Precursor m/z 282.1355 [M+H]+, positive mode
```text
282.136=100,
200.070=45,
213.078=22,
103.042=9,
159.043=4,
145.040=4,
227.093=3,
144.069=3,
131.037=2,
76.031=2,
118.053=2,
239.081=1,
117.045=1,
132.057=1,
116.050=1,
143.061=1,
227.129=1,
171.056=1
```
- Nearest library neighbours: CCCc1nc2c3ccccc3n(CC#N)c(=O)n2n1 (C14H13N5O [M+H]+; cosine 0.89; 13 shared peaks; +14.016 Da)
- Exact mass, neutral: 281.1277
- Formula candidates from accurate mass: C15H15N5O (+2.0 ppm), C14H20ClN3O (-4.5 ppm), C9H17F2N5O3 (-6.1 ppm); 18 CHNOPSFCl formulas within 10 ppm
- Molecular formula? C15H15N5O
- Formula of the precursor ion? C15H16N5O+
- Annotated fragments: 227.093 C12H11N4O+; 213.078 C11H9N4O+; 200.070 C10H8N4O+
- double_bond_equivalents: 11
- What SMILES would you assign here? CCCCc1nc2c3ccccc3n(CC#N)c(=O)n2n1
- Which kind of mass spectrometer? Bruker timsTOF Pro 2
- Collision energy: stepped 20/40/60 eV
- Collision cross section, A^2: 169.6
